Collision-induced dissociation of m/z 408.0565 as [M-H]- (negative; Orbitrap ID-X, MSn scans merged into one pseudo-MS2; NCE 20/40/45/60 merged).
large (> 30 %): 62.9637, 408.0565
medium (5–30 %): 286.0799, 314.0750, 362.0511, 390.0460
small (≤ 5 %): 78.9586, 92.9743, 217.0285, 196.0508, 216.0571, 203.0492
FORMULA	C14H15F3N3O6P
PRECURSOR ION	C14H14F3N3O6P-
FRAGMENTS	390.0460 C14H12F3N3O5P-; 362.0511 C13H12F3N3O4P-; 314.0750 C13H11F3N3O3-; 286.0799 C12H11F3N3O2-; 92.9743 CH2O3P-; 78.9586 O3P-; 62.9637 O2P-
NEUTRAL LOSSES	H2O (water) to 390.0460
DIAGNOSTIC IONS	78.9586 = metaphosphate
NAME	Fanapanel
SMILES	c1(=O)c(=O)[nH]c2cc(C(F)(F)F)c(N3CCOCC3)cc2n1CP(=O)(O)O
